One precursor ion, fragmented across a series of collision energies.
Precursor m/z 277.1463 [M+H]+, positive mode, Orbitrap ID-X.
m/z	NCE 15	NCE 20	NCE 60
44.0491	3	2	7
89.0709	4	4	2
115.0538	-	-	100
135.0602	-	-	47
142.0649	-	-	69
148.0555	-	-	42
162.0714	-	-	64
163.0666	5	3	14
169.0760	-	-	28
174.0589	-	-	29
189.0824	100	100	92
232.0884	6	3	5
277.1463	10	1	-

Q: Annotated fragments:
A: 189.0824 C11H10FN2+; 174.0589 C10H7FN2+; 169.0760 C11H9N2+; 163.0666 C9H8FN2+; 148.0555 C9H7FN+
Q: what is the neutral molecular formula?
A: C14H17FN4O
Q: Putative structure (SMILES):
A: c1(-n2cccn2)ccc(C(C)NC(=O)NCC)cc1F
